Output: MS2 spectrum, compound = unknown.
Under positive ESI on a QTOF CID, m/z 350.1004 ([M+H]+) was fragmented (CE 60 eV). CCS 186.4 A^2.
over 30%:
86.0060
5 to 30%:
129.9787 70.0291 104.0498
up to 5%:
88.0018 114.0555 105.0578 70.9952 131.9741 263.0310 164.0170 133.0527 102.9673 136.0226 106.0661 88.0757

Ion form [M+H]+; neutral M computed as 350.1004 - 1.0073 = 349.0931.
Of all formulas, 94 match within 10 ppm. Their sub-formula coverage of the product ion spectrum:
C13H20FN3O3S2 +0.3 ppm, 94%
C14H24NO3PS2 -1.1 ppm, 94%
C9H16F4N5O3P +1.2 ppm, 93%
C12H19N3O7S -3.6 ppm, 95%
C16H19N3O2S2 +3.6 ppm, 95%
On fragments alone C16H19N3O2S2 and C12H19N3O7S are a draw. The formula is C16H19N3O2S2 (+3.6 ppm, RDBE 9).
Annotated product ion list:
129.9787 C4H4NS2+, loss of C12H16N2O2
114.0555 C5H8NO2+, loss of C11H12N2S2
105.0578 C7H7N+, loss of C9H13N2O2S2
104.0498 C7H6N+, loss of C9H14N2O2S2
86.0060 C3H4NS+, loss of C13H16N2O2S
70.0291 C3H4NO+, loss of C13H16N2OS2
Substructure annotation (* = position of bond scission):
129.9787 *Sc1nc(C)cs1
114.0555 *C(=O)N1CCOCC1
105.0578 *Nc1ccc(*)cc1C
104.0498 *Nc1ccc(*)cc1C
Structure: C1CN(C(=O)Nc2ccc(Sc3nc(C)cs3)cc2C)CCO1 (C16H19N3O2S2).
